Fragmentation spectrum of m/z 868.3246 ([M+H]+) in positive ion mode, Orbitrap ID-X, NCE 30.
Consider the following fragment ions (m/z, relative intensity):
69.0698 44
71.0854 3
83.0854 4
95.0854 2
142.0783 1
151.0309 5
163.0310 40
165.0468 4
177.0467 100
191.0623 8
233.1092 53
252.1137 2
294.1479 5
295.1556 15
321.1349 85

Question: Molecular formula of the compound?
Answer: C45H50ClN7O7S
Question: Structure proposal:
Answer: CC1(C)CCC(CN2CCN(c3ccc(C(=O)NS(=O)(=O)c4ccc(NCC5CCOCC5)c([N+](=O)[O-])c4)c(Oc4cnc5[nH]ccc5c4)c3)CC2)=C(c2ccc(Cl)cc2)C1
Question: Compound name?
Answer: Venetoclax
